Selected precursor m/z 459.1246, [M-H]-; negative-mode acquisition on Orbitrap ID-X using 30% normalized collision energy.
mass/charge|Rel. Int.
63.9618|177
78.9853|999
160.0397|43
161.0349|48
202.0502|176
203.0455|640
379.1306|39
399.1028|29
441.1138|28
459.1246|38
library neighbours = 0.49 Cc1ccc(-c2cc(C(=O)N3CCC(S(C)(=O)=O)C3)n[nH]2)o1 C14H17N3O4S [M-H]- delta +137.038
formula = C22H24N2O7S
precursor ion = C22H23N2O7S-
fragments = 379.1306 C21H19N2O5-
smiles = CCOc1cc(C(CS(C)(=O)=O)N2C(=O)c3cccc(NC(C)=O)c3C2=O)ccc1OC
name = Apremilast
